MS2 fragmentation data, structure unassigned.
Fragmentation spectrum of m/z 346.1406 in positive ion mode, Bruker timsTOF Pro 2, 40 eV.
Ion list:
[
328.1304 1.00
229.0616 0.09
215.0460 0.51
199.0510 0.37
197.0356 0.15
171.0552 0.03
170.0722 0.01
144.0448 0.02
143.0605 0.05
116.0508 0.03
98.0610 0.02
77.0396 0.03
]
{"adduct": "[M+H]+", "neutral_mass": "345.1325", "precursor_ion": "C17H20N3O5+", "formula": "C17H19N3O5", "groups": "carboxylic acid, amide, methoxy, benzene ring, morpholine, pyrazole", "smiles": "COCC1CN(C(=O)c2cc(C(=O)O)nn2-c2ccccc2)CCO1"}
